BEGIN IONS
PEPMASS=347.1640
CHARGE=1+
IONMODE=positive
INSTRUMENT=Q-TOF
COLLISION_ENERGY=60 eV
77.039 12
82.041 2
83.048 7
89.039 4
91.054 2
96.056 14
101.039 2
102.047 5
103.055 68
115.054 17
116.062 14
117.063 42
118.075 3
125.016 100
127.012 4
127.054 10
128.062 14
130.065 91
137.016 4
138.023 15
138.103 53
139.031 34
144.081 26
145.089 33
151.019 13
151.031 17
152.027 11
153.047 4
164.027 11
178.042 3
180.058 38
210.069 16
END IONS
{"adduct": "[M+H]+", "formula": "C18H23ClN4O", "smiles": "n1nc(CN2CCOC(c3ccc(Cl)cc3)C2)n2c1CCCCC2"}
